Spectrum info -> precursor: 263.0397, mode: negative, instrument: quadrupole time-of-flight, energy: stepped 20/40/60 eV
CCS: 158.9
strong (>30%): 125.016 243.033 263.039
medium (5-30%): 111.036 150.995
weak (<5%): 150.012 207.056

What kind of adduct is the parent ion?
[M-H]-
Candidate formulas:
C13H10ClFN2O (+1.5 ppm), C11H9FN4OS (-4.3 ppm), C9H12O9 (-4.4 ppm), C7H12ClF3N2O3 (-7.1 ppm), C10H10F2O6 (+9.2 ppm); 37 CHNOPSFCl formulas within 10 ppm
Composition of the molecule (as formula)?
C13H10ClFN2O
Parent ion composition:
C13H9ClFN2O-
Structure, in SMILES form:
O=C(Cc1ccc(Cl)cc1)Nc1ccncc1F
